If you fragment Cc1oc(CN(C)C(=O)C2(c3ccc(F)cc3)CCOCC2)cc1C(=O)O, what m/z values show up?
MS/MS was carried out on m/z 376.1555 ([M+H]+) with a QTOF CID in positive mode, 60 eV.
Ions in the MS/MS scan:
Peak m/z, INTENSITY, Annotation
121.032, 100.0, 
139.039, 41.6, C7H7O3+
109.045, 24.0, C7H6F+
149.077, 16.2, C10H10F+
79.018, 10.8, 
93.034, 9.4, 
123.061, 8.1, C8H8F+
135.061, 7.9, C9H8F+
146.053, 3.4, C10H7F+
161.077, 2.4, C11H10F+
101.040, 2.3, 
